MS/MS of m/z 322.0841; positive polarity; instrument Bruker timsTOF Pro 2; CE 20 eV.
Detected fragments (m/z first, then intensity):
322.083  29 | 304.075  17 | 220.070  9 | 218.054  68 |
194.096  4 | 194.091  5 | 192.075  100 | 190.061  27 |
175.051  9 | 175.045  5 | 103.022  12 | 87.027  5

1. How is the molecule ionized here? [M+H]+
2. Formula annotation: C12H14F3N3O2S
3. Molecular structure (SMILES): O=C(N1CCc2[nH]nc(C(F)(F)F)c2C1)C1(O)CCSC1
